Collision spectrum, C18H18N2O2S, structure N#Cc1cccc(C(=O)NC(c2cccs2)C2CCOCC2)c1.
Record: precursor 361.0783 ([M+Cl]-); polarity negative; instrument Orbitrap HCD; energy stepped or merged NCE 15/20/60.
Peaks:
below 5%: 41.9982
5-30%: 361.0781 / 240.0368 / 102.0348 / 82.9959
above 30% of base peak: 325.1014
